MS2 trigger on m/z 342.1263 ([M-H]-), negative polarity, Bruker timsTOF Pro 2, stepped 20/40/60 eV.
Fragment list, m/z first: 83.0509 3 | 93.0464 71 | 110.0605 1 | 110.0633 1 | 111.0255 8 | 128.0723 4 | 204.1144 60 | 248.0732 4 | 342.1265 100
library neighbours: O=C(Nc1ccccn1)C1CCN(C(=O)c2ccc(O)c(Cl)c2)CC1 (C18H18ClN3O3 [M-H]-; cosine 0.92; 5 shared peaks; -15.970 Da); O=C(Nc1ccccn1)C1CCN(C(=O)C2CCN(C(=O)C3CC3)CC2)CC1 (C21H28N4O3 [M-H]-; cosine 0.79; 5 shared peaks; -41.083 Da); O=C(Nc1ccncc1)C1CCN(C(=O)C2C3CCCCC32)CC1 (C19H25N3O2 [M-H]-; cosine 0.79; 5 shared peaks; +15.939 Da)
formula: C18H18FN3O3
fragments: 248.0732 C13H11FNO3-; 204.1144 C11H14N3O-; 111.0255 C6H4FO-
groups: amide; phenol; benzene ring; pyridine; piperidine; aryl fluoride
smiles: O=C(Nc1ccccn1)C1CCCN(C(=O)c2ccc(O)c(F)c2)C1
name: 1-(3-fluoro-4-hydroxybenzoyl)-N-(pyridin-2-yl)piperidine-3-carboxamide
